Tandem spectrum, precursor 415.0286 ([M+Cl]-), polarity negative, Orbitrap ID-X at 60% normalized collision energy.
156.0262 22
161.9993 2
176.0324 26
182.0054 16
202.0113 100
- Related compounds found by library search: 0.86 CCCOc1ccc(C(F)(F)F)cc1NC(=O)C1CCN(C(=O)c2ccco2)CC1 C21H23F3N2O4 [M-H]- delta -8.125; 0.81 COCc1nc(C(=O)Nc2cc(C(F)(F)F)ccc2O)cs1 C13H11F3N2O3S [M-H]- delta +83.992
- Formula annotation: C15H10F6N2O3
- What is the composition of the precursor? C15H10ClF6N2O3-
- Neutral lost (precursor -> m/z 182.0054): C7H8ClF4NO
- Predicted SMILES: O=C(Nc1cc(C(F)(F)F)ccc1O)Nc1cc(C(F)(F)F)ccc1O
